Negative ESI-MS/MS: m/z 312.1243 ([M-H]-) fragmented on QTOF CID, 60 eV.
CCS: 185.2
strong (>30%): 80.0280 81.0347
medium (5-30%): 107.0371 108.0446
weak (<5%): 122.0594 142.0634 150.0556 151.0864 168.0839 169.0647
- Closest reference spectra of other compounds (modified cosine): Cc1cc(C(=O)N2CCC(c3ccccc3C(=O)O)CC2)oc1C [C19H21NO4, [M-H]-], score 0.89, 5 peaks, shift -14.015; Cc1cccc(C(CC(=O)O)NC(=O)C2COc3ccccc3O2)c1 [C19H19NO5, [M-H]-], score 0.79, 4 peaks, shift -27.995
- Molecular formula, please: C18H19NO4
- Note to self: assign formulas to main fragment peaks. 150.0556 C8H8NO2-, 108.0446 C6H6NO-, 81.0347 C5H5O-, 80.0280 C5H4O-
- Functional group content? carboxylic acid, amide, benzene ring, piperidine, furan
- Resolved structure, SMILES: Cc1ccc(C(=O)N2CCC(c3ccccc3C(=O)O)CC2)o1
